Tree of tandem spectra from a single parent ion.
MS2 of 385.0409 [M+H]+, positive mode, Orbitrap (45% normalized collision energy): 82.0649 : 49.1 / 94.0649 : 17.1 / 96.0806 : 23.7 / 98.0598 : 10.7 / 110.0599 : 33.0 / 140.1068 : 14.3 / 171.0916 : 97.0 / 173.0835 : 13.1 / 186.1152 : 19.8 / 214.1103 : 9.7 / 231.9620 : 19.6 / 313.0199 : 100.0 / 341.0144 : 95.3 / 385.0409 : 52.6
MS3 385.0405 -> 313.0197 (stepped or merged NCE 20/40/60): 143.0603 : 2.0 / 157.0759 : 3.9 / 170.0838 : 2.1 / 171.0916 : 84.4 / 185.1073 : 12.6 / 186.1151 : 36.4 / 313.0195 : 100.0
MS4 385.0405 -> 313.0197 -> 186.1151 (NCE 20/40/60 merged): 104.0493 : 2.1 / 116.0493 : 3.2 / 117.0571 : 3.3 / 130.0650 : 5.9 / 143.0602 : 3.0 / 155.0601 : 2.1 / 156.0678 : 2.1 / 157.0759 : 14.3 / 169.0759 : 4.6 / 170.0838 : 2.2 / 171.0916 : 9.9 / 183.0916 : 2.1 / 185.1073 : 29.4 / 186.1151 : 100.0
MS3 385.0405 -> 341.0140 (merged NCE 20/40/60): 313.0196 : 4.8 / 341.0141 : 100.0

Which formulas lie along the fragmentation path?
C15H18IN2O2+ -(C3H4O2)-> C12H14IN2+ -(I)-> C12H14N2+
C15H18IN2O2+ -(C2H4O)-> C13H14IN2O+
- Top-ranked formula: C15H17IN2O2
- Annotation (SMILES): O=C1C(N2CCOCC2)=CCCN1c1ccc(I)cc1
